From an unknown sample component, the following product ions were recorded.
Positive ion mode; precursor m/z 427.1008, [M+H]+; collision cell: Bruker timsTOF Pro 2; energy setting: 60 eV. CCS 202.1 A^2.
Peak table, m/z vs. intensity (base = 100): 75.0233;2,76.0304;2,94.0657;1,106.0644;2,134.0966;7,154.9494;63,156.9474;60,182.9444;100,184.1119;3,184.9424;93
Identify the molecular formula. C22H23BrN2O2. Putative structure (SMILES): c1(C(=O)N2CCC(C(=O)Nc3ccc4c(c3)CCC4)CC2)ccc(Br)cc1. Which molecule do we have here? 1-(4-bromobenzoyl)-N-(2,3-dihydro-1H-inden-5-yl)piperidine-4-carboxamide.
